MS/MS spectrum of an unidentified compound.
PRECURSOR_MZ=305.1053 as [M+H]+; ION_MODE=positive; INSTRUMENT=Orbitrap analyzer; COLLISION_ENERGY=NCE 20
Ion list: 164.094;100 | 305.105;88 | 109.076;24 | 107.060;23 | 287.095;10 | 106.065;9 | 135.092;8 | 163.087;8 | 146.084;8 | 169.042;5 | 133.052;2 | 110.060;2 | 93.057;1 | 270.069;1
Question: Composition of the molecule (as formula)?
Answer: C16H17ClN2O2
Question: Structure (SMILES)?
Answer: C(=O)(NCc1ccccn1)C(C)Oc1ccc(Cl)cc1C
Question: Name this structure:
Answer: 2-(4-chloro-2-methylphenoxy)-N-(pyridin-2-ylmethyl)propanamide
